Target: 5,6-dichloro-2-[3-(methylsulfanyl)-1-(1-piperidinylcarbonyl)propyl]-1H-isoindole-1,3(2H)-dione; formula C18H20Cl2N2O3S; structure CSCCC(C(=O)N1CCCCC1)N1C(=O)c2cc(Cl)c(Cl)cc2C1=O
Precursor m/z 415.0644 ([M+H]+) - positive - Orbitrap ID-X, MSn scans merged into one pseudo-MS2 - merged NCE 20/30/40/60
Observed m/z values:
- >30%: 61.011 [C2H5S+]; 301.980 [C12H10Cl2NO2S+]
- 5-30%: 69.070 [C5H9+]; 86.096 [C5H12N+]; 119.085; 197.951 [C8H2Cl2NO+]; 227.961 [C9H4Cl2NO2+]; 253.977 [C11H6Cl2NO2+]; 329.975 [C13H10Cl2NO3S+]; 367.061 [C17H17Cl2N2O3+]
- <5%: 84.081 [C5H10N+]; 91.054; 133.979 [C7HClN+]; 171.948 [C7H2Cl2O+]; 197.962; 311.035 [C14H13Cl2N2O2+]; 415.065 [C18H21Cl2N2O3S+]
